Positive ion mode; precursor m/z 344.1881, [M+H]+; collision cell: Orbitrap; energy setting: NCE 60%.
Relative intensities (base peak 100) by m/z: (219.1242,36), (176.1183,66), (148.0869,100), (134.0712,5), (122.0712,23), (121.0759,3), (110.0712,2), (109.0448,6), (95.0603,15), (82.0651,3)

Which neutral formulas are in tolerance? C18H22FN5O (0.0 ppm), C12H30ClN5O2S (-0.1 ppm), C14H27F2NO6 (+0.5 ppm), C17H29NO4S (-2.6 ppm), C17H26FNO5 (+3.9 ppm); 19 CHNOPSFCl formulas within 5 ppm. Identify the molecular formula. C18H22FN5O. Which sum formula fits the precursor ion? C18H23FN5O+. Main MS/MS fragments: 219.1242 C11H15N4O+; 176.1183 C10H14N3+; 148.0869 C8H10N3+; 134.0712 C7H8N3+; 122.0712 C6H8N3+; 109.0448 C7H6F+; 95.0603 C5H7N2+. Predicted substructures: urea; benzene ring; piperidine; aryl fluoride. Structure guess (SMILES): Cc1ccc(N2CCCC(NC(=O)NCc3cccc(F)c3)C2)nn1.
